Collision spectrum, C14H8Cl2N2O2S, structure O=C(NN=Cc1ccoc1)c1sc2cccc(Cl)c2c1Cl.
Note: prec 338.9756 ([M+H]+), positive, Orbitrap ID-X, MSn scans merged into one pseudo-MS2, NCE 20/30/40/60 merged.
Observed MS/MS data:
66.0336 [93] <C4H4N+>
87.0229 [58]
92.9793 [54]
94.0286 [424] <C5H4NO+>
130.9950 [86] <C8H3S+>
137.0345 [34] <C6H5N2O2+>
156.9607 [285]
156.9981 [31]
165.9640 [640] <C8H3ClS+>
167.9795 [50] <C8H5ClS+>
182.9665 [21]
200.9327 [604] <C8H3Cl2S+>
202.9484 [29] <C8H5Cl2S+>
227.9436 [45] <C9H4Cl2NS+>
228.9276 [1000] <C9H3Cl2OS+>
338.9761 [118] <C14H9Cl2N2O2S+>
